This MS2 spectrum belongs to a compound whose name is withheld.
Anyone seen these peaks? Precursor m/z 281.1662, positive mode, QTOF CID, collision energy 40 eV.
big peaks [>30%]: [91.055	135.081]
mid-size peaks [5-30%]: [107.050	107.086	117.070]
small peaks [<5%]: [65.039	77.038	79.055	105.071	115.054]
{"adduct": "[M+H]+", "formula": "C15H21FN2O2", "name": "N-[(2-ethoxyphenyl)methyl]-3-fluoro-N-methylpyrrolidine-3-carboxamide", "smiles": "CCOc1ccccc1CN(C)C(=O)C1(F)CCNC1"}
